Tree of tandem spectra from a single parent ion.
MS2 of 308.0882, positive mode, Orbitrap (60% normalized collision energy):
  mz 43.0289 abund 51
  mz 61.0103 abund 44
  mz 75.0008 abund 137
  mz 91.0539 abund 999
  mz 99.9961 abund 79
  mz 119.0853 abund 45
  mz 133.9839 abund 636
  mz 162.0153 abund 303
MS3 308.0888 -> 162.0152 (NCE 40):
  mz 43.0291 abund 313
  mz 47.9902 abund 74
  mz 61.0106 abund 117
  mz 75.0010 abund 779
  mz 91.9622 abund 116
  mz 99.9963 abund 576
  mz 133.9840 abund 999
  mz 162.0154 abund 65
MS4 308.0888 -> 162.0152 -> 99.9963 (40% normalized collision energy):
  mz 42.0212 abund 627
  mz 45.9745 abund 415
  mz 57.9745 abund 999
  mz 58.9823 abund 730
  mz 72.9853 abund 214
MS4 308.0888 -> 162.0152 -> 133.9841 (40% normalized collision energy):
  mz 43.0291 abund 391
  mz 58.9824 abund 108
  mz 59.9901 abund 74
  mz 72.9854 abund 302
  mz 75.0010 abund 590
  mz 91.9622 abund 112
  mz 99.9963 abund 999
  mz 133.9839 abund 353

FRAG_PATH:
C14H18N3OS2+ -(C10H10O)-> C4H8N3S2+ -(C2H6S)-> C2H2N3S+
C14H18N3OS2+ -(C10H10O)-> C4H8N3S2+ -(C2H4)-> C2H4N3S2+
- In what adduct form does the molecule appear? [M+H]+
- Composition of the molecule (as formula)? C14H17N3OS2
- Identify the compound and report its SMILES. CCSc1nnc(NC(=O)C(CC)c2ccccc2)s1
